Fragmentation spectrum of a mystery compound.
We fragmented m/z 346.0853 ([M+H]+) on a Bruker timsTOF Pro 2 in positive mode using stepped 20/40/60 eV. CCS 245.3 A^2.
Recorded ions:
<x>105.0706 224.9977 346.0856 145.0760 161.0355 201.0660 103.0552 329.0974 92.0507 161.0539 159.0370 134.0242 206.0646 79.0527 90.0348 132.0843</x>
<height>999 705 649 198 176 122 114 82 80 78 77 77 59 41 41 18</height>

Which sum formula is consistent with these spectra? C16H15N3O4S
Detected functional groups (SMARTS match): sulfonamide, benzene ring, pyrimidine
What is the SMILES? Cc1cccc(CNS(=O)(=O)c2ccc3[nH]c(=O)[nH]c(=O)c3c2)c1
